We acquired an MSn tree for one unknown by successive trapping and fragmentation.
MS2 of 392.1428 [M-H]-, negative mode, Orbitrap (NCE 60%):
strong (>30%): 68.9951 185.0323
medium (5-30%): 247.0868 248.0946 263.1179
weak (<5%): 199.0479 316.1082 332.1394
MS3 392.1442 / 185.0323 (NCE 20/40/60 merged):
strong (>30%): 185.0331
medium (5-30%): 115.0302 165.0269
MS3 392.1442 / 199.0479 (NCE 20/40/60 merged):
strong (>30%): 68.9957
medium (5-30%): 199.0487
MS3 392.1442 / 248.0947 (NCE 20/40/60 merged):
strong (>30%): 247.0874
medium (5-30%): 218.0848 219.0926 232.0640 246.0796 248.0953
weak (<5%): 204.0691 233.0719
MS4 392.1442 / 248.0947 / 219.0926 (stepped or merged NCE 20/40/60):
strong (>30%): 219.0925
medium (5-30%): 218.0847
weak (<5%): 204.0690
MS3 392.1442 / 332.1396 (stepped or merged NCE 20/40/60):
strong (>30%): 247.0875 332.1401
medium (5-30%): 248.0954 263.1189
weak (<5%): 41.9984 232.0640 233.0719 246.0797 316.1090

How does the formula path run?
C22H22N3O2S-, minus C6H10NOS gives C16H12N2O-, minus CHO gives C15H11N2-
C22H22N3O2S-, minus C2H4S gives C20H18N3O2-
1. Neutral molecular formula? C22H23N3O2S
2. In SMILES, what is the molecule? N(c1cccc(OC)c1)c1cc(C(=O)N2CCSCC2)nc2ccc(C)cc12
3. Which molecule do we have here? N-(3-METHOXYPHENYL)-6-METHYL-2-(THIOMORPHOLINE-4-CARBONYL)QUINOLIN-4-AMINE
